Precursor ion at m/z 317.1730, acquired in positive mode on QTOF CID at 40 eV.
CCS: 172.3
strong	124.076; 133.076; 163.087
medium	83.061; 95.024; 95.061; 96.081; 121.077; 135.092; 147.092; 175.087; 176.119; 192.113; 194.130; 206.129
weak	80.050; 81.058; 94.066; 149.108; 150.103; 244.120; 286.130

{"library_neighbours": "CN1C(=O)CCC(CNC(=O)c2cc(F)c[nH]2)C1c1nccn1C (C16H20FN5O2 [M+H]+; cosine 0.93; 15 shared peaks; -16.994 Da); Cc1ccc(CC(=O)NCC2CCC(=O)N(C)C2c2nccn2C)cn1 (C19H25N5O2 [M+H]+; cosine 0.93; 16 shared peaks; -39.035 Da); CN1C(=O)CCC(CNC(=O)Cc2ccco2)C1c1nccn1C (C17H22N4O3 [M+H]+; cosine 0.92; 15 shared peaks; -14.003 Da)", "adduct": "[M+H]+", "candidate_formulas": "C15H20N6O2 (+3.0 ppm), C17H26F2OS (-4.8 ppm), C12H24N6O2S (-7.7 ppm), C10H18F2N10 (-8.5 ppm); 34 CHNOPSFCl formulas within 10 ppm", "formula": "C15H20N6O2", "precursor_ion": "C15H21N6O2+", "fragments": "194.130 C10H16N3O+, 175.087 C10H11N2O+, 163.087 C9H11N2O+, 133.076 C8H9N2+, 124.076 C7H10NO+", "groups": "amide; lactam; imidazole", "smiles": "C1(=O)CCC(CNC(=O)c2cnc[nH]2)C(c2nccn2C)N1C"}
